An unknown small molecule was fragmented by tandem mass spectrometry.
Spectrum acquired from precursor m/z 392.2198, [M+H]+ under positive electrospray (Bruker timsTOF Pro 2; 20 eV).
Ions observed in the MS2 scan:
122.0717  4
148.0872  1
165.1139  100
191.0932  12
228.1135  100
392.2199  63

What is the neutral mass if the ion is [M+H]+? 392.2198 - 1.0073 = 391.2125 Da.
Accurate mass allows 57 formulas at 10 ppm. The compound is C21H25N7O (+1.2 ppm, 13 rings plus double bonds).
Can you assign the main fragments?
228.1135 C13H14N3O+, loss of C8H12N4
191.0932 C9H11N4O+, loss of C12H15N3
165.1139 C8H13N4+, loss of C13H13N3O
122.0717 C6H8N3+, loss of C15H18N4O
Structural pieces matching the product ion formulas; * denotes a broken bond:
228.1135 *C(=O)Nc1cnn(-c2cccc(C)c2)c1CC
191.0932 *C(=O)N1CCN(c2cccnn2)CC1
165.1139 *N1CCN(c2cccnn2)CC1
Hence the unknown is CCc1c(NC(=O)N2CCN(c3cccnn3)CC2)cnn1-c1cccc(C)c1, corresponding to C21H25N7O.
